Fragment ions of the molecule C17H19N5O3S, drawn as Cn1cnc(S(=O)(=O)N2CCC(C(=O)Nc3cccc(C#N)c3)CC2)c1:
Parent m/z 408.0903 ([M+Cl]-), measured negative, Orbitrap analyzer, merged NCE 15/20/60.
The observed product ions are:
61.988 (24)
77.965 (31) "NO2S-"
81.045 (26) "C4H5N2-"
94.980 (42)
117.045 (446) "C7H5N2-"
145.007 (209) "C4H5N2O2S-"
160.018 (567)
372.113 (999) "C17H18N5O3S-"
408.090 (140)
